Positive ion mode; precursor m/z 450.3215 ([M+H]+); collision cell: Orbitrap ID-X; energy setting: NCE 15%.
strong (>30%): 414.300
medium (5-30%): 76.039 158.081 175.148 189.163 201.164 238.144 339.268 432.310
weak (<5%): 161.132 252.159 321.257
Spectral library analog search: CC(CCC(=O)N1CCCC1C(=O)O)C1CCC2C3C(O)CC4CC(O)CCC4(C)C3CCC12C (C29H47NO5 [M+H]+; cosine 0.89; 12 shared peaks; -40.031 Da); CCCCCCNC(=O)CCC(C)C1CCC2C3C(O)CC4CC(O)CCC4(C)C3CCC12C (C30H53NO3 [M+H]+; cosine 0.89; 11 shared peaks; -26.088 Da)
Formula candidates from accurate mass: C22H39F4N5 (+0.1 ppm), C26H43NO5 (+0.2 ppm), C21H44ClN5O3 (+2.1 ppm), C19H40FN7O4 (+3.7 ppm); 14 CHNOPSFCl formulas within 5 ppm
Formula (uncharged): C26H43NO5
What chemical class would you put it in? Lipids and lipid-like molecules > Steroids and steroid derivatives > Bile acids, alcohols and derivatives
Candidate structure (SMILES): CC(CCC(=O)NCC(=O)O)C1CCC2C3C(O)CC4CC(O)CCC4(C)C3CCC12C
Typical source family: Hominidae
